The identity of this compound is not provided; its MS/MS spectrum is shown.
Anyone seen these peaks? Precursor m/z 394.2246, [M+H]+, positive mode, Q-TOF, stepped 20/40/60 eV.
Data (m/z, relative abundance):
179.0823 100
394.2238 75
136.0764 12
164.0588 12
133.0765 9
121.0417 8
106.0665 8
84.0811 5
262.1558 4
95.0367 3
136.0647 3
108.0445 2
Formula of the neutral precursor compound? C22H27N5O2. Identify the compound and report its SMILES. Cc1nc2ccccc2n1C1CCN(C(=O)NC(C)c2ccncc2OC)CC1.
